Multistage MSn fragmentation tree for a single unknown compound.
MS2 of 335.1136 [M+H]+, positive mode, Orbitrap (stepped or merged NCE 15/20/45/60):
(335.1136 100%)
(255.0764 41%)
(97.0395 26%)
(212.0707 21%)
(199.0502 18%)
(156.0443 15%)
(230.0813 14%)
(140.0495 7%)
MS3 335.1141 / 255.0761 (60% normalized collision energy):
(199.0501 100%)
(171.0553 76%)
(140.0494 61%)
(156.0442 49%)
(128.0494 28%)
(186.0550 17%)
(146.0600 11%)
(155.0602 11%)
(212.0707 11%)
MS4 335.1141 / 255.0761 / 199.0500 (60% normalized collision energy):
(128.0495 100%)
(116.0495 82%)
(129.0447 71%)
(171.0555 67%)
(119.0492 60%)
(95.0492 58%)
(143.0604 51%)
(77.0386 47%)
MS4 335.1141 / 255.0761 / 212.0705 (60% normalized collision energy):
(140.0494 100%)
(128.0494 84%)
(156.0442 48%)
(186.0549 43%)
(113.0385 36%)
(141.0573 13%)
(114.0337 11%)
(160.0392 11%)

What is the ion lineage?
C18H15N4O3+, minus C4H4N2 gives C14H11N2O3+, minus C3H4O gives C11H7N2O2+
C18H15N4O3+, minus C4H4N2 gives C14H11N2O3+, minus CHNO gives C13H10NO2+
Formula: C18H14N4O3
Smiles: O=C(Nc1cccc(-c2ccc3c(c2)OCCO3)n1)c1cnccn1
